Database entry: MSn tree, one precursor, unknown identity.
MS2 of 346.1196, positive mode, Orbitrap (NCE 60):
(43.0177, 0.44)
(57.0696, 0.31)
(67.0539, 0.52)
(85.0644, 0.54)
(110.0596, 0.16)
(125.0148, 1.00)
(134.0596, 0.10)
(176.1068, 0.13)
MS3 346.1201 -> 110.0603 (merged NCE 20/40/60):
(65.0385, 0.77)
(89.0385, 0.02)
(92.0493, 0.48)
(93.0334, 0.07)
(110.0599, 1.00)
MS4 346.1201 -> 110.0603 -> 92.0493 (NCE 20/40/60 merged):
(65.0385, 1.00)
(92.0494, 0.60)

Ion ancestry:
C19H21ClNO3+ -(C13H13ClO2)-> C6H8NO+ -(H2O)-> C6H6N+
{"adduct": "[M+H]+", "formula": "C19H20ClNO3", "smiles": "O=C(Cc1ccc(Cl)cc1)Nc1ccccc1OCC1CCCO1"}
